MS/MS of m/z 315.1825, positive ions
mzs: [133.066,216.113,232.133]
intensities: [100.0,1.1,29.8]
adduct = [M+H]+
formula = C17H22N4O2
smiles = COC1CC(c2nncn2C)N(Cc2ccc3c(c2)CCO3)C1
instrument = Bruker timsTOF Pro 2
collision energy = 20 eV
ccs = 173.2
